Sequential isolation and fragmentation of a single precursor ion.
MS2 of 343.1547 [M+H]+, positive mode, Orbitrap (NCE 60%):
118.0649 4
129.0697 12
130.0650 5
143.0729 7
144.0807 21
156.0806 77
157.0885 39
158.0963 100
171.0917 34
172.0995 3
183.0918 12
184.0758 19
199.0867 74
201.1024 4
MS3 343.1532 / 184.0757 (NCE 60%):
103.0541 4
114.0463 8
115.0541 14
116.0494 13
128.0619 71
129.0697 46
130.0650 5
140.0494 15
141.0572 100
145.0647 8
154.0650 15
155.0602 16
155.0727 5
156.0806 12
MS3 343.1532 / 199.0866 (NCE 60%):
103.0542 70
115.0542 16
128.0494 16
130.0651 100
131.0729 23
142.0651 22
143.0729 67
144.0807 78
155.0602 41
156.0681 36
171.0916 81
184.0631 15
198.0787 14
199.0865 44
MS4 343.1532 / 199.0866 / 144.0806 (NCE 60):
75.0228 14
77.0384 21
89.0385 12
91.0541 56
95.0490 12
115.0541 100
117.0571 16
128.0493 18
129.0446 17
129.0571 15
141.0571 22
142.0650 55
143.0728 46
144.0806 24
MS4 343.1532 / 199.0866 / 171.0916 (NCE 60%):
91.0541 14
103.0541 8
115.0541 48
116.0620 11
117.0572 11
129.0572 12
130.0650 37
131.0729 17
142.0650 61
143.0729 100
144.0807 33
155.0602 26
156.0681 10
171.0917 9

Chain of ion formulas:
C21H19N4O+, minus C9H9N3 gives C12H10NO+
C21H19N4O+, minus C9H8N2 gives C12H11N2O+, minus C2HNO gives C10H10N+
C21H19N4O+, minus C9H8N2 gives C12H11N2O+, minus CO gives C11H11N2+
formula: C21H18N4O
smiles: c1c(C)ccc2nc(C)c(C(=O)NN=Cc3c[nH]c4ccccc34)cc12
